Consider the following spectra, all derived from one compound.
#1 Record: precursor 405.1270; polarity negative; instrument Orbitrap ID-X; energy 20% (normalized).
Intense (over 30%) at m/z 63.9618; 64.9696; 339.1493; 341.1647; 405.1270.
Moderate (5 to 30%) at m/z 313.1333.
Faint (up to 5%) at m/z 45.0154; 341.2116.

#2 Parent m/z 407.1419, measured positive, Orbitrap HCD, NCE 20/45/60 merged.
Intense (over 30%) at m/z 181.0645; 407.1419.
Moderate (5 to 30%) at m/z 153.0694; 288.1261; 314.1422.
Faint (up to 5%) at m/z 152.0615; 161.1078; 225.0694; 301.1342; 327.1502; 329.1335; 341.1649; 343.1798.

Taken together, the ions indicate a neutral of 406.1343 from 405.1270 as [M-H]-, 406.1346 from 407.1419 as [M+H]+.
Question: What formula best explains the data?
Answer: C23H22N2O3S
Question: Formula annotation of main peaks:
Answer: from the [M+H]+ precursor, 341.1649 C23H21N2O+, 327.1502 C22H19N2O+, 314.1422 C21H18N2O+, 288.1261 C19H16N2O+, 181.0645 C13H9O+
Question: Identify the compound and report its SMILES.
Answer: O=C(Nc1ccc(N2CCCCS2(=O)=O)cc1)c1ccc(-c2ccccc2)cc1
